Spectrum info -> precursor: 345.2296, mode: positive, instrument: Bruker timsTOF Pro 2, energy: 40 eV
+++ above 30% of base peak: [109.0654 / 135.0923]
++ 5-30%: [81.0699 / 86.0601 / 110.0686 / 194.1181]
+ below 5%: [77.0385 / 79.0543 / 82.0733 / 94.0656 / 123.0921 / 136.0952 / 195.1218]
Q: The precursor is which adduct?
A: [M+H]+
Q: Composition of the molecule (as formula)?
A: C19H28N4O2
Q: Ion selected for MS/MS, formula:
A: C19H29N4O2+
Q: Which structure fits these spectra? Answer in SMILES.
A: C1CCC(C(=O)NCc2cc(C3CC3)nn2C)C(N2CCCC2=O)C1
